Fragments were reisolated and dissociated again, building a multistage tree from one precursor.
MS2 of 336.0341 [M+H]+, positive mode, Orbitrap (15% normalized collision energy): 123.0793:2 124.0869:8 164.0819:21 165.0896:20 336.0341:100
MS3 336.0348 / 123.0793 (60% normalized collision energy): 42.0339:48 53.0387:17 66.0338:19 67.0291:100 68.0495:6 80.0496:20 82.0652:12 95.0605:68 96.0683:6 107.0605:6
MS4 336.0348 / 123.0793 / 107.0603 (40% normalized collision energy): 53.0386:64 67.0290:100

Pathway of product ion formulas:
C14H15BrN3O2+, minus C8H6BrO2 gives C6H9N3+, minus H2N gives C6H7N2+
FORMULA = C14H14BrN3O2
SMILES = Cc1cc(C)nc(NC(=O)COc2ccc(Br)cc2)n1
